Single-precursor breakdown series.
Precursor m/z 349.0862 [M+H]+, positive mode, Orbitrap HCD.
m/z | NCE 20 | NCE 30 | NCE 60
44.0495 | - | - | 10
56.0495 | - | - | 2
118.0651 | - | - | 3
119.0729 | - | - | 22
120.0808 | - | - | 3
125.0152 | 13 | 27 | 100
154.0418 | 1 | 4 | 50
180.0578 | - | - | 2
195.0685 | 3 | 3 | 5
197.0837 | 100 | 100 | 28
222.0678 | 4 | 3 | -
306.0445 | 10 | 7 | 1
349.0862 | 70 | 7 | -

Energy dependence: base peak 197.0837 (C10H14ClN2+) at low CE -> 125.0152 (C7H6Cl+) at high CE.
Top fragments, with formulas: 197.0837 C10H14ClN2+; 154.0418 C8H9ClN+; 125.0152 C7H6Cl+; 119.0729 C8H9N+
From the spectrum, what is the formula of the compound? C18H18Cl2N2O
Which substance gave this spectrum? 2-(4-chlorophenyl)-1-[4-(4-chlorophenyl)piperazin-1-yl]ethanone
Propose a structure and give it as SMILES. O=C(Cc1ccc(Cl)cc1)N1CCN(c2ccc(Cl)cc2)CC1
